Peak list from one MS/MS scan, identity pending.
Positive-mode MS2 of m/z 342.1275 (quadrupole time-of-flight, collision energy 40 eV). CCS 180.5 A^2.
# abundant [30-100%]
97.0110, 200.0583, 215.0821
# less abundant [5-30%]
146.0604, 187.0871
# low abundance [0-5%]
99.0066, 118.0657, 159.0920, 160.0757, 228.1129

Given [M+H]+, one obtains M = 342.1275 - 1.0073 = 341.1202 Da.
Mass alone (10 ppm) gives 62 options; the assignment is C18H19N3O2S, error +1.2 ppm, RDBE 11.
Major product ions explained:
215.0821 C12H11N2O2+, loss of C6H9NS
200.0583 C11H8N2O2+, loss of C7H12NS
187.0871 C11H11N2O+, loss of C7H9NOS
159.0920 C10H11N2+, loss of C8H9NO2S
97.0110 C5H5S+, loss of C13H15N3O2
Fragment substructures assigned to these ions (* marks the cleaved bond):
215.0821 *C(=O)c1cn(C)nc1-c1ccccc1OC
187.0871 *c1cn(C)nc1-c1ccccc1OC
159.0920 *c1ccccc1-c1nn(C)cc1*
97.0110 *Cc1ccsc1
Spectrum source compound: COc1ccccc1-c1nn(C)cc1C(=O)N(C)Cc1ccsc1, C18H19N3O2S.
